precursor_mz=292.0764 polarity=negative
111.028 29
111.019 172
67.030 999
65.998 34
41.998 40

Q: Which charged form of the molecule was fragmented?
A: [M-H]-
Q: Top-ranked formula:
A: C13H15N3O3S
Q: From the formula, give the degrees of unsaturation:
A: 8
Q: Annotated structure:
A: CCc1ccc(C(=O)NCCn2cnc(C(=O)O)c2)s1
Q: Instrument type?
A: Orbitrap ID-X
Q: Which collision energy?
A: NCE 60%
